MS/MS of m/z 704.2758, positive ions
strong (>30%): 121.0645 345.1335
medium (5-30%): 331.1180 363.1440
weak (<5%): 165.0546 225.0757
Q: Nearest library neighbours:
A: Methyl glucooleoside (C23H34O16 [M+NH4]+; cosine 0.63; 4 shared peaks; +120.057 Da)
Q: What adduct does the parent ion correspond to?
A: [M+NH4]+
Q: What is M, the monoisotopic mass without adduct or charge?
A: 686.2422
Q: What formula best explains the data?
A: C31H42O17
Q: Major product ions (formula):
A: 363.1440 C19H23O7+, 345.1335 C19H21O6+, 121.0645 C8H9O+
Q: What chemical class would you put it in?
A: Lipids and lipid-like molecules > Prenol lipids > Terpene glycosides
Q: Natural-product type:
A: Terpenoids > Monoterpenoids
Q: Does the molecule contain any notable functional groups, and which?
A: ester, phenol, alcohol, methoxy, glycoside, benzene ring
Q: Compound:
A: Excelside b
Q: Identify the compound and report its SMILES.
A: CC=C1C(OC2OC(COC3OC(CO)C(O)C(O)C3O)C(O)C(O)C2O)OC=C(C(=O)OC)C1CC(=O)OCCc1ccc(O)cc1
Q: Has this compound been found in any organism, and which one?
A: Fraxinus excelsior, Fraxinus angustifolia
Q: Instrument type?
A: Orbitrap ID-X
Q: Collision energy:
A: NCE 15
